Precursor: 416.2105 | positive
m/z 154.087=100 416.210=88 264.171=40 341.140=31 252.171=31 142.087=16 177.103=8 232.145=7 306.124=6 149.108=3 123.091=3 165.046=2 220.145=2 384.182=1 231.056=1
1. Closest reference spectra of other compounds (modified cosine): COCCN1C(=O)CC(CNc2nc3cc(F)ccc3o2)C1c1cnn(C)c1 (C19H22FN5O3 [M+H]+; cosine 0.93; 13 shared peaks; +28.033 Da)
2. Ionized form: [M+H]+
3. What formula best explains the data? C21H26FN5O3
4. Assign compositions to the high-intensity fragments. 341.140 C18H18FN4O2+, 264.171 C14H22N3O2+, 154.087 C8H12NO2+
5. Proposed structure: c1(F)ccc2oc(NCC3CC(=O)N(CCOC)C3c3cnn(C(C)C)c3)nc2c1
6. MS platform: Bruker timsTOF Pro 2
7. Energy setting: 20 eV
8. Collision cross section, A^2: 202.6
